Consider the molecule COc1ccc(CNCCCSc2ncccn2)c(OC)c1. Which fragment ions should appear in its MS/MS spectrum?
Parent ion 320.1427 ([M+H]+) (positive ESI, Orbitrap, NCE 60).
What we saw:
* 121.0646, 1.000 = C8H9O+
* 151.0753, 0.866 = C9H11O2+
* 91.0539, 0.253 = C7H7+
* 139.0753, 0.194 = C8H11O2+
* 149.0709, 0.051
* 95.0489, 0.050 = C6H7O+
* 77.0383, 0.038 = C6H5+
* 105.0445, 0.021
* 78.0461, 0.020 = C6H6+
